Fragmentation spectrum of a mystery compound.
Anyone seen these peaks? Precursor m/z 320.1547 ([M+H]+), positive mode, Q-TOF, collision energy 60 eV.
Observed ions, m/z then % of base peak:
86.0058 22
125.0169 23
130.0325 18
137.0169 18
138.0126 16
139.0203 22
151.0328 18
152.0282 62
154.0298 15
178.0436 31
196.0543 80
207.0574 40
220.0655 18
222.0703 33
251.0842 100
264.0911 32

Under [M+H]+, neutral M equals 320.1547 - 1.0073 = 319.1474 Da.
At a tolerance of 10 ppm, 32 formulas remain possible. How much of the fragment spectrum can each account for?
C10H24F2N3O4P +0.5 ppm, 59%
C15H21N5OS +2.3 ppm, 100%
C14H23ClFN3O2 +3.6 ppm, 64%
C13H23FN3O3P +4.1 ppm, 64%
C14H25NO5S +6.5 ppm, 73%
m/z 125.0169: C5H5N2S+ (C15H21N5OS); unassigned (C14H25NO5S).
Fragment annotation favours C15H21N5OS, with a +2.3 ppm error and RDBE of 8.
Fragment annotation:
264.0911 C11H14N5OS+, loss of C4H8
251.0842 C10H13N5OS+, loss of C5H9
220.0655 C9H10N5S+, loss of C6H12O
151.0328 C7H7N2S+, loss of C8H15N3O
137.0169 C6H5N2S+, loss of C9H17N3O
125.0169 C5H5N2S+, loss of C10H17N3O
86.0058 C3H4NS+, loss of C12H18N4O
Product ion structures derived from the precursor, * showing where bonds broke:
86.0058 *c1csc(*)n1
Conclusion: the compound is CC1(C)CCc2nnc(-c3csc(N4CCOCC4)n3)n2C1, formula C15H21N5OS.
